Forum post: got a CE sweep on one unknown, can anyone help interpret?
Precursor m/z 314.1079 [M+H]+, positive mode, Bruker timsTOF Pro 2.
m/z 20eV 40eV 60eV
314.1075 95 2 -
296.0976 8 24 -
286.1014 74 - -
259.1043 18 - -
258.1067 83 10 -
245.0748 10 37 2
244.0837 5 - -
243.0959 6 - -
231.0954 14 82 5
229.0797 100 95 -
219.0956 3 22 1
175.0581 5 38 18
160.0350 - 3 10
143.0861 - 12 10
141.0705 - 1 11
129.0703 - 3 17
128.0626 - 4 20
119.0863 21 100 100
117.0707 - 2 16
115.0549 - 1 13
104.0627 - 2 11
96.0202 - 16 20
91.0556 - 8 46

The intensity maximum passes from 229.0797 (C13H13N2S+) at low energy to 119.0863 (C9H11+) at high energy.
1. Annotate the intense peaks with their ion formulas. 296.0976 C15H14N5S+, 245.0748 C13H13N2OS+, 229.0797 C13H13N2S+, 219.0956 C12H15N2S+, 119.0863 C9H11+, 117.0707 C9H9+, 104.0627 C8H8+, 96.0202 C3H2N3O+
2. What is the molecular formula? C15H15N5OS
3. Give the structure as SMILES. Cc1ccc(Cc2cnc(NC(=O)c3c[nH]nn3)s2)cc1C
